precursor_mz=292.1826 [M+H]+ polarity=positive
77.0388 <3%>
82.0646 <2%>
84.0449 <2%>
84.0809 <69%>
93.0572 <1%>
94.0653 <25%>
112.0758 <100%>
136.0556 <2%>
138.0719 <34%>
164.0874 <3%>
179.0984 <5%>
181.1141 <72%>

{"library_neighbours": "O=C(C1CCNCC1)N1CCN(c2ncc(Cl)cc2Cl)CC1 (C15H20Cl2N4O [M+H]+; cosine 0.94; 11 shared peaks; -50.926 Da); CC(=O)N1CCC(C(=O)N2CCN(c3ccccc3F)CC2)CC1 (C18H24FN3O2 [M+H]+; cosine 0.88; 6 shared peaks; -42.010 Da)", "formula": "C16H22FN3O", "precursor_ion": "C16H23FN3O+", "fragments": "181.1141 C10H14FN2+; 112.0758 C6H10NO+; 84.0809 C5H10N+", "smiles": "O=C(C1CCNCC1)N1CCN(c2ccc(F)cc2)CC1", "name": "1-(4-fluorophenyl)-4-(piperidine-4-carbonyl)piperazine", "instrument": "Bruker timsTOF Pro 2", "collision_energy": "40 eV", "ccs": "176.0"}
